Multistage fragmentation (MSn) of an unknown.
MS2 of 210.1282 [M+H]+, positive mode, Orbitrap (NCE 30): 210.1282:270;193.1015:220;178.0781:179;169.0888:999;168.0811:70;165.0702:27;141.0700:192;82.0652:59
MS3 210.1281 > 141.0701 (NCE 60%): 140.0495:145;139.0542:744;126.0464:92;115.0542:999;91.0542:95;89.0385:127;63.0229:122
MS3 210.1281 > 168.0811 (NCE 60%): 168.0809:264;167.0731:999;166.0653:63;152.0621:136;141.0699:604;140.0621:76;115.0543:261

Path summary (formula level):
C15H16N+ -(C4H7N)-> C11H9+
C15H16N+ -(C3H6)-> C12H10N+
{"formula": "C15H15N", "name": "Centanafadine", "smiles": "C12(c3ccc4ccccc4c3)CNCC1C2"}
